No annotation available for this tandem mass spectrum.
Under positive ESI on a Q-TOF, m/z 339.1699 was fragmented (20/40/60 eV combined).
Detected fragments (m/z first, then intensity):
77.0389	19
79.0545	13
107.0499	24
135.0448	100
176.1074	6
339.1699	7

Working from [M+H]+: M = 339.1699 - 1.0073 = 338.1626 Da.
45 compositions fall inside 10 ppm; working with C20H22N2O3 (-1.2 ppm; RDBE 11).
Reading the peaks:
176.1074 C11H14NO+, loss of C9H9NO2
135.0448 C8H7O2+, loss of C12H16N2O
107.0499 C7H7O+, loss of C13H16N2O2
79.0545 C6H7+, loss of C14H16N2O3
77.0389 C6H5+, loss of C14H18N2O3; phenyl
Everything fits c1(C)c(O)cccc1C(=O)NCC1CC(=O)N(C)C1c1ccccc1, a C20H22N2O3 molecule.
Chiral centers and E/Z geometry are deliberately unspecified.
